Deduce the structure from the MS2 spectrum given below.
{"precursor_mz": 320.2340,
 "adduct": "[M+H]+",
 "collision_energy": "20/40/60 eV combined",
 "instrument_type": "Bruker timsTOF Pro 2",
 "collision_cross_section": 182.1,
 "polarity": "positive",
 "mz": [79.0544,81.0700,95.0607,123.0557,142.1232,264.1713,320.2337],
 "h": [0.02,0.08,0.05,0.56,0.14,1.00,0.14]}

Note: [M+H]+ assumed; M = 320.2340 - 1.0073 = 319.2267 Da.
Candidates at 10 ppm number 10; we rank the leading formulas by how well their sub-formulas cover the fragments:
C18H29N3O2 +2.3 ppm, 100%
C13H30ClN7 +5.0 ppm, 58%
C11H26FN9O +7.2 ppm, 16%
Best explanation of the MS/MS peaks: C18H29N3O2 (+2.3 ppm, RDBE 6).
Going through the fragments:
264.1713 C14H22N3O2+, loss of butene (C4H8)
142.1232 C8H16NO+, loss of C10H14N2O
123.0557 C6H7N2O+, loss of C12H23NO
95.0607 C5H7N2+, loss of C13H23NO2
81.0700 C6H9+, loss of C12H21N3O2
Assign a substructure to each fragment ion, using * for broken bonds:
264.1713 *n1nc(C)c(C(=O)N2CCOC3CCCCC32)c1C
142.1232 *N1CCOC2CCCCC21
123.0557 *C(=O)c1c(C)nn(*)c1C
95.0607 *c1c(C)nn(*)c1C
Result: 4-(1-tert-butyl-3,5-dimethyl-1H-pyrazole-4-carbonyl)-octahydro-2H-1,4-benzoxazine | C18H29N3O2 | Cc1nn(C(C)(C)C)c(C)c1C(=O)N1CCOC2CCCCC21
